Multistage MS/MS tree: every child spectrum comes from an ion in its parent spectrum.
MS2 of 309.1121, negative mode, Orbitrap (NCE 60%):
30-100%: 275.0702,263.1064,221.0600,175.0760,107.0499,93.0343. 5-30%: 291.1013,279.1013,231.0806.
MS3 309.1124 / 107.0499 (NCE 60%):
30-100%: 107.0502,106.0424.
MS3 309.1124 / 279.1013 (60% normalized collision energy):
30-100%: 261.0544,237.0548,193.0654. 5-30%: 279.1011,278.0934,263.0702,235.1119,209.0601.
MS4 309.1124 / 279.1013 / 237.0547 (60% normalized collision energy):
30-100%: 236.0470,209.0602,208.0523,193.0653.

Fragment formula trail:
C19H17O4-, minus C12H10O3 gives C7H7O-
C19H17O4-, minus CH2O gives C18H15O3-, minus C3H6 gives C15H9O3-
Q: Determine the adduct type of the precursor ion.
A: [M-H]-
Q: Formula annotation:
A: C19H18O4
Q: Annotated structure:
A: CC1Cc2ccc3c(c2C(O)C1)C(=O)c1cccc(O)c1C3O
